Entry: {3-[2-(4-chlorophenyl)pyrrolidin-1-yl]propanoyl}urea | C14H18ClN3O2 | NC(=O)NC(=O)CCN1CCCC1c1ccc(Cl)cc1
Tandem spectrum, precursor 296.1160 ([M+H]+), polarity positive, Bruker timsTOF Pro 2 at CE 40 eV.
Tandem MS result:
68.050 51
72.045 35
115.053 49
125.016 625
128.063 75
129.071 475
130.078 816
165.047 999
194.074 367
